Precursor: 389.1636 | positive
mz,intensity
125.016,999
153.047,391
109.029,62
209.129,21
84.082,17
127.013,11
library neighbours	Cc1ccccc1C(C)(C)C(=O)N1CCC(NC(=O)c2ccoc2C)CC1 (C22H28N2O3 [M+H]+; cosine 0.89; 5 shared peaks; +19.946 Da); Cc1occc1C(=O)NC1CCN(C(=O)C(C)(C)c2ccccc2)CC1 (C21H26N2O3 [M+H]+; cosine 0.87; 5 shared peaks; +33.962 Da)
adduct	[M+H]+
candidate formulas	C21H25ClN2O3 (+2.5 ppm), C15H27ClF2N2O5 (-3.4 ppm), C18H29Cl2F3O (+4.0 ppm), C13H22FN8O3P (+6.9 ppm), C12H26F2N6O2S2 (+9.4 ppm); 115 CHNOPSFCl formulas within 10 ppm
formula	C21H25ClN2O3
fragments	153.047 C9H10Cl+, 125.016 C7H6Cl+, 109.029 C6H5O2+
diagnostic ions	125.016 = chlorobenzyl
smiles	Cc1occc1C(=O)NC1CCN(C(=O)C(C)(C)c2ccccc2Cl)CC1
instrument	Bruker timsTOF Pro 2
collision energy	40 eV
ccs	192.4
